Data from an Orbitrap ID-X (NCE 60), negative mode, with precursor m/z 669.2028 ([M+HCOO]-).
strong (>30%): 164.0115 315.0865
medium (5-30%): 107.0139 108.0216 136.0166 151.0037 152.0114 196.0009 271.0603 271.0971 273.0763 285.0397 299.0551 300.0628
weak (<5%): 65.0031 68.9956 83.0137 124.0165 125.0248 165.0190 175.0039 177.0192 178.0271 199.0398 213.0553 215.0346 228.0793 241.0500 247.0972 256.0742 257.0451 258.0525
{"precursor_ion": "C30H37O17-", "formula": "C29H36O15", "class": "Phenylpropanoids and polyketides > Flavonoids > Flavonoid glycosides", "groups": "ketone; phenol; alcohol; methoxy; glycoside; benzene ring", "smiles": "C(=Cc1ccc(OC)c(O)c1)C(=O)c1c(O)cc(OC2OC(COC3OC(C)C(O)C(O)C3O)C(O)C(O)C2O)cc1OC", "name": "Hesperidin methylchalcone"}
